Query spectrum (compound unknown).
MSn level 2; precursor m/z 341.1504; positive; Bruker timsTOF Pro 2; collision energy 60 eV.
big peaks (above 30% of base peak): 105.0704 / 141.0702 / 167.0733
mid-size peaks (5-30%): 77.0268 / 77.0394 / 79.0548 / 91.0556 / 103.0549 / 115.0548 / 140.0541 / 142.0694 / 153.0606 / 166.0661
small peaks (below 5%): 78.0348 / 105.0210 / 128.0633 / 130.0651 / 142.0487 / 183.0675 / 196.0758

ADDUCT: [M+H]+
NEUTRAL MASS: 340.1423
PRECURSOR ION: C19H21N2O4+
FRAGMENTS: 167.0733 C12H9N+; 141.0702 C11H9+; 115.0548 C9H7+; 105.0704 C8H9+; 77.0394 C6H5+
DIAGNOSTIC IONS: 91.0556 = benzyl/tropylium, 77.0394 = phenyl
FORMULA: C19H20N2O4
RDBE: 11
GROUPS: carboxylic acid, amide, benzene ring, pyridine
SMILES: O1CCC(N(CCc2ccccc2)C(=O)c2ccc(C(=O)O)nc2)C1
